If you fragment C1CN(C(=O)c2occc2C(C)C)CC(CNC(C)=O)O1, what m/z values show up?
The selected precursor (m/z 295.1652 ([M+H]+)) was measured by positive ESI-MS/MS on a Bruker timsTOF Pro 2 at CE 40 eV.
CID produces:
strong (>30%): 137.0603
medium (5-30%): 109.0655 91.0553 109.0290 81.0705 119.0498 143.0819 79.0550 180.1025 77.0391
weak (<5%): 181.0867 95.0498 107.0498 93.0708 98.0609 185.0923
Collision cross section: 167.7
